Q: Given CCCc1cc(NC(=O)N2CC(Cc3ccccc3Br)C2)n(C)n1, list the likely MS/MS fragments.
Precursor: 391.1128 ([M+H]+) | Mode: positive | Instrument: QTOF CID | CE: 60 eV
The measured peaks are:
(81.044,2%) (C4H5N2+);(90.046,2%) (C7H6+);(96.056,8%) (C4H6N3+);(122.035,6%) (C5H4N3O+);(124.051,100%) (C5H6N3O+);
(129.069,2%) (C10H9+);(130.078,2%) (C10H10+);(136.051,3%) (C6H6N3O+);(137.059,16%) (C6H7N3O+);(166.098,71%) (C8H12N3O+);
(168.965,4%) (C7H6Br+)
CCS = 193.6
